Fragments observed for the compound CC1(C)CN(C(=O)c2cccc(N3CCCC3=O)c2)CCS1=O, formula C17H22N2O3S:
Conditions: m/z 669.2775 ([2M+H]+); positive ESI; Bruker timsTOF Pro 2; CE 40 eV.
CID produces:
130.0692;34  188.0716;49  206.0832;6  259.1440;40  335.1427;100
